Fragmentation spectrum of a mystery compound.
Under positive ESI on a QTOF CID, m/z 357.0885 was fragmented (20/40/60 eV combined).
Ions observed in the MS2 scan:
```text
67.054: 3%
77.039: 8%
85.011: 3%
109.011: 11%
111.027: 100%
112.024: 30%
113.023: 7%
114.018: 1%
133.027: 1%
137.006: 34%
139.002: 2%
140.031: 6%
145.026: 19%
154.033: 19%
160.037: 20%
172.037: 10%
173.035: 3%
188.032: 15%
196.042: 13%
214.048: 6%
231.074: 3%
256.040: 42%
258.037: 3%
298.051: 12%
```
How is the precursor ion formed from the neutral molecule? [M+H]+
Molecular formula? C16H15F3N2O2S
Please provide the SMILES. C(F)(F)(F)c1cccc(NC(=O)CC(NC(C)=O)c2cccs2)c1
State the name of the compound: 3-acetamido-3-(thiophen-2-yl)-N-[3-(trifluoromethyl)phenyl]propanamide
